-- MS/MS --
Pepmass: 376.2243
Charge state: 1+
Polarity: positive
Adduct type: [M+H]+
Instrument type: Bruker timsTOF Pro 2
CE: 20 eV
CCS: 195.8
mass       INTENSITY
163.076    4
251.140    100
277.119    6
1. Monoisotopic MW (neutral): 375.2158
2. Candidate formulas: C13H29N9O2S (+1.4 ppm), C20H29N3O4 (+3.2 ppm), C17H33ClF3NO2 (+4.9 ppm), C20H30ClN5 (-5.2 ppm), C25H29NO2 (-7.5 ppm); 40 CHNOPSFCl formulas within 10 ppm
3. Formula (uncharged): C20H29N3O4
4. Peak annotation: 277.119 C14H17N2O4+, 251.140 C13H19N2O3+, 163.076 C10H11O2+
5. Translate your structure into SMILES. O=C(CCNC(=O)NC1CCCCC1)NCCc1ccc2c(c1)OCCO2
